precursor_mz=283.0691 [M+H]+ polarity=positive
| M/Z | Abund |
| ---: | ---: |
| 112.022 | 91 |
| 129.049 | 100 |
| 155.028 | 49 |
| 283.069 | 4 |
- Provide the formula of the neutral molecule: C11H14N4OS2
- What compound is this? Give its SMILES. c1(CNC(=O)NCc2csc(C)n2)csc(C)n1
- Instrument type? Bruker timsTOF Pro 2
- Collision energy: 20 eV
